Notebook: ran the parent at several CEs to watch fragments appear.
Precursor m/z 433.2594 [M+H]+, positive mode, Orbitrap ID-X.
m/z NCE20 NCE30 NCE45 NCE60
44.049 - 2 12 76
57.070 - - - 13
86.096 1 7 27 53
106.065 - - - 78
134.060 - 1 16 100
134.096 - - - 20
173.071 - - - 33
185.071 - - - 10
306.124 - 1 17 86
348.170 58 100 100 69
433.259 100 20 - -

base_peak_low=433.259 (C26H33N4O2+); base_peak_high=134.060 (C8H8NO+)
{"formula": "C26H32N4O2", "name": "2-[2-(1-butyl-5-oxopyrrolidin-3-yl)-1H-1,3-benzodiazol-1-yl]-N-phenyl-N-(propan-2-yl)acetamide", "smiles": "CCCCN1CC(c2nc3ccccc3n2CC(=O)N(c2ccccc2)C(C)C)CC1=O"}
